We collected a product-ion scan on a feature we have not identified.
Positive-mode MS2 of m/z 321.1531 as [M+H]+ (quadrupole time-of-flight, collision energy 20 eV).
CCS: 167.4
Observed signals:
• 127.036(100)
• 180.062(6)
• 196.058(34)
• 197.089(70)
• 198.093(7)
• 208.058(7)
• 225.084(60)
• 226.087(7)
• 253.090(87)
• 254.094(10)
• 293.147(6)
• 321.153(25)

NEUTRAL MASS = 320.1449
PRECURSOR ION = C16H19F2N4O+
FORMULA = C16H18F2N4O
RDBE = 9
SMILES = N(Cc1cc(F)ccc1F)(C(=O)c1n[nH]nc1C)C1CCCC1
